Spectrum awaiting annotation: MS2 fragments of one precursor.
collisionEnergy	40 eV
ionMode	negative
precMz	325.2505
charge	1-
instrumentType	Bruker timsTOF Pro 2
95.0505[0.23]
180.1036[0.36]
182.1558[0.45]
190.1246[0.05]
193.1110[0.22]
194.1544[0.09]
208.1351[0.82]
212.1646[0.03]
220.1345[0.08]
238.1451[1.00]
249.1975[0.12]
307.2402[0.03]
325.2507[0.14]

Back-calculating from [M-H]-, 325.2505 + 1.0073 yields a neutral mass of 326.2578 Da.
Candidates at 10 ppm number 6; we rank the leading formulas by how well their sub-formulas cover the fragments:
C18H34N2O3 +2.6 ppm, 93%
C11H31FN8O2 +7.3 ppm, 68%
C23H34O -9.8 ppm, 7%
C16H31FN6 -5.0 ppm, 6%
C13H32F2N6O -8.6 ppm, 4%
The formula C18H34N2O3 best accounts for the observed fragments, at +2.6 ppm and RDBE 3.
Product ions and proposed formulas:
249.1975 C15H25N2O-, loss of C3H8O2
238.1451 C13H20NO3-, loss of C5H13N
208.1351 C12H18NO2-, loss of C6H15NO
193.1110 C11H15NO2-, loss of C7H18NO
182.1558 C11H20NO-, loss of C7H13NO2
180.1036 C10H14NO2-, loss of C8H19NO
95.0505 C6H7O-, loss of C12H26N2O2
Final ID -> CC(C)(C)CNC(=O)CC1(C(=O)NCC(C)(C)C)CCOCC1 | C18H34N2O3
